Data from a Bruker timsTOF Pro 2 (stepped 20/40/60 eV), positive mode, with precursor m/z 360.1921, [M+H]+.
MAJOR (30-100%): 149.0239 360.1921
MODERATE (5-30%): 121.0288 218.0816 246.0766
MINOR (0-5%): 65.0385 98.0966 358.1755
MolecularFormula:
C19H25N3O4
Proposed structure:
O=C(NCCC1CCNC1)C1CCCN1C(=O)c1ccc2c(c1)OCO2
